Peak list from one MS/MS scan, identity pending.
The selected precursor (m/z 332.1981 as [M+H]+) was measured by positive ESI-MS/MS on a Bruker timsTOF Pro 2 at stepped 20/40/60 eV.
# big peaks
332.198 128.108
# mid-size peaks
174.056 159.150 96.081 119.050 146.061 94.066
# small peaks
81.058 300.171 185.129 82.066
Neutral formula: C18H25N3O3. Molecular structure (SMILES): COc1ccc2[nH]c(C(=O)N(C)CC3CC(OC)CN3C)cc2c1.
